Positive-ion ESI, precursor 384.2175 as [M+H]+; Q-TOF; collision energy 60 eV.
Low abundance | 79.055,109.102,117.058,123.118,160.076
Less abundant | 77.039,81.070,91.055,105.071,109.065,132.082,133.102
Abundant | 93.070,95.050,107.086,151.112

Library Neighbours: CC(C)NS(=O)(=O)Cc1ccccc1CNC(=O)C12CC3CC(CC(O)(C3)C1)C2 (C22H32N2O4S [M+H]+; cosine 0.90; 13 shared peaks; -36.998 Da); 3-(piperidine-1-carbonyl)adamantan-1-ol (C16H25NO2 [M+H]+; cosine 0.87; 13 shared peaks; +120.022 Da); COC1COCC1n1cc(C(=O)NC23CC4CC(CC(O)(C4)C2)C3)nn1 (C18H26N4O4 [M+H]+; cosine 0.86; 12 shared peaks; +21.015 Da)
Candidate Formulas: C23H29NO4 (+1.5 ppm), C16H26F5N5 (-1.6 ppm), C13H30FN7O3S (-3.3 ppm), C24H30FNS (+5.0 ppm); 46 CHNOPSFCl formulas within 10 ppm
Formula: C23H29NO4
Fragments: 151.112 C10H15O+, 95.050 C6H7O+, 93.070 C7H9+
Smiles: CC(OC(=O)C12CC3CC(CC(O)(C3)C1)C2)C(=O)N1CCCc2ccccc21
Name: 1-oxo-1-(1,2,3,4-tetrahydroquinolin-1-yl)propan-2-yl 3-hydroxyadamantane-1-carboxylate
